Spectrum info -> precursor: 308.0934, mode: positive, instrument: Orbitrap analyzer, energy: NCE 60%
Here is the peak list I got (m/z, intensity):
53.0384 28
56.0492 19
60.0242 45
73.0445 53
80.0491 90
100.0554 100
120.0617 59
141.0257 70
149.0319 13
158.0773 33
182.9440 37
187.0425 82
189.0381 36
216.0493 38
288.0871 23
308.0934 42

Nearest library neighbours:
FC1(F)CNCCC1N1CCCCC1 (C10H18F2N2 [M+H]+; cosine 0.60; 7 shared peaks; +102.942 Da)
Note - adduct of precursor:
[M+H]+
State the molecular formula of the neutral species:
C11H10F5N5
Title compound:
4,4-difluoro-1-[3-(trifluoromethyl)-[1,2,4]triazolo[4,3-b]pyridazin-6-yl]piperidine
Canonical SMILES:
FC1(F)CCN(c2ccc3nnc(C(F)(F)F)n3n2)CC1
